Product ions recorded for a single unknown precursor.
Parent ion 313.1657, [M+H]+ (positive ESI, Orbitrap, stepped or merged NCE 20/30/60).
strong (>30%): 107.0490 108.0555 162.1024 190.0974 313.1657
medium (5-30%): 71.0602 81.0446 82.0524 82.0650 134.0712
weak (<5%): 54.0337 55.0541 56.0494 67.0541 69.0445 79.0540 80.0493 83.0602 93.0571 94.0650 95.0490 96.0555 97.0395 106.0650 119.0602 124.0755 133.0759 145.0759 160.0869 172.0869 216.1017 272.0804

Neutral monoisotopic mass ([M+H]+): 313.1657 - 1.0073 = 312.1584 Da
Accurate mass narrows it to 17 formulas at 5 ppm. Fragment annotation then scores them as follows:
C17H20N4O2 -0.6 ppm, 99%
C10H17FN10O +4.3 ppm, 98%
C14H21FN4O3 -4.3 ppm, 98%
Candidate C17H20N4O2 preferred (-0.6 ppm, RDBE 10); candidates such as C10H17FN10O achieve the same coverage only with more heteroatom kinds.
Product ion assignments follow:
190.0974 C10H12N3O+, loss of C7H9NO
162.1024 C9H12N3+, loss of C8H9NO2
134.0712 C7H8N3+, loss of C10H13NO2
108.0555 C5H6N3+, loss of C12H15NO2
107.0490 C7H7O+, loss of C10H14N4O
95.0490 C6H7O+, loss of C11H14N4O
82.0650 C5H8N+, loss of C12H13N3O2
81.0446 C4H5N2+, loss of C13H16N2O2
55.0541 C4H7+, loss of C13H14N4O2
Which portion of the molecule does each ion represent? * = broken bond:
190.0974 *C(=O)C1CCN(c2cnccn2)CC1
162.1024 *C1CCN(c2cnccn2)CC1
107.0490 *Cc1cccc(O)c1
95.0490 *c1cccc(O)c1
Answer: C17H20N4O2, O=C(NCc1cccc(O)c1)C1CCN(c2cnccn2)CC1
